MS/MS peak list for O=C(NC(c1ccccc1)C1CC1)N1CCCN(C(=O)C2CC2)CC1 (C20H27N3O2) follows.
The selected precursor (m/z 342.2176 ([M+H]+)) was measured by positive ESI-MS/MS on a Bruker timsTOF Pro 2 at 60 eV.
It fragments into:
major (> 30 %)	91.055
moderate (5–30 %)	116.063	131.086	129.070	115.055
minor (≤ 5 %)	103.055	128.063
CCS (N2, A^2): 179.2
